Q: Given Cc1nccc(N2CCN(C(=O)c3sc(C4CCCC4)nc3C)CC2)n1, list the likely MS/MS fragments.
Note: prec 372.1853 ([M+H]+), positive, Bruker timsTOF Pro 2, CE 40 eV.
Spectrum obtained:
MZ: 194.064 263.122 372.186 166.069 136.087 179.129
RelativeIntensity: 100 45 38 30 6 6
